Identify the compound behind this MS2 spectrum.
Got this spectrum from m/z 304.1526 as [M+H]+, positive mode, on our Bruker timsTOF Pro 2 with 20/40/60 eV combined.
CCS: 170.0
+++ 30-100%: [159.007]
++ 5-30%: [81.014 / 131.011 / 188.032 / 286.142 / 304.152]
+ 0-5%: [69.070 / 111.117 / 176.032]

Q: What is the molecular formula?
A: C15H20F3NO2
Q: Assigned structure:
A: CC(C)CC(CCO)CNC(=O)c1cc(F)c(F)c(F)c1
